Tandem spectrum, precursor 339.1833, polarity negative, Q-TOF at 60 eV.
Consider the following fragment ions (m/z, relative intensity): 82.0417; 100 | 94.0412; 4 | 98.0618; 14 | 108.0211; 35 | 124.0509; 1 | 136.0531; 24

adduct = [M-H]-
neutral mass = 340.1899
precursor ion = C19H23N4O2-
formula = C19H24N4O2
rdbe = 10
name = 3-[(2-methylcyclopropyl)formamido]-N-[1-(2-phenylethyl)-1H-pyrazol-5-yl]propanamide
smiles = C1(C(=O)NCCC(=O)Nc2ccnn2CCc2ccccc2)CC1C
